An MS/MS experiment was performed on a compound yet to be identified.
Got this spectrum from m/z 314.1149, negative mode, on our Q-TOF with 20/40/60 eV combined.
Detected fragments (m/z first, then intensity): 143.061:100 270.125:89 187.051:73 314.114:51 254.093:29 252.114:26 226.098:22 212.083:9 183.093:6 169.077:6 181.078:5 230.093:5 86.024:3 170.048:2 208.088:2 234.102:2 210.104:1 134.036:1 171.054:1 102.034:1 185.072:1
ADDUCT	[M-H]-
FORMULA	C16H17N3O4
GROUPS	carboxylic acid, amide, benzene ring, morpholine, pyrazole
SMILES	O=C(O)CC1CN(C(=O)c2cc(-c3ccccc3)[nH]n2)CCO1
